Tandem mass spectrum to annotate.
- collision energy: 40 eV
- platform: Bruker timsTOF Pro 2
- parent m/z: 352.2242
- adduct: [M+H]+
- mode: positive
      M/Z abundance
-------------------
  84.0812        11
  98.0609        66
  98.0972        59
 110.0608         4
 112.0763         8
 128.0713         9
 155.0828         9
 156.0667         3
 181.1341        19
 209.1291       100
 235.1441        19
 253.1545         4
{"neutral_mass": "351.2158", "precursor_ion": "C18H30N3O4+", "fragments": "235.1441 C13H19N2O2+; 209.1291 C11H17N2O2+; 181.1341 C10H17N2O+; 155.0828 C7H11N2O2+; 128.0713 C6H10NO2+; 98.0972 C6H12N+; 98.0609 C5H8NO+; 84.0812 C5H10N+", "diagnostic_ions": "84.0812 = tetrahydropyridinium (piperidine type)", "formula": "C18H29N3O4", "rdbe": "6", "groups": "carboxylic acid, amide, urea, piperidine, pyrrolidine", "smiles": "N1(C(=O)N2CCCC2)CCCC(C(=O)NC2(C(=O)O)CCCCC2)C1"}
